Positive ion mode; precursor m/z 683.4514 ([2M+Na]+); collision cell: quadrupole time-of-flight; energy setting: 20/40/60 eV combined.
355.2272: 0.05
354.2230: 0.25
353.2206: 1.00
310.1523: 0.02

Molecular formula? C20H30N2O2. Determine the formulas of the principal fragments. 353.2206 C20H30N2NaO2+.
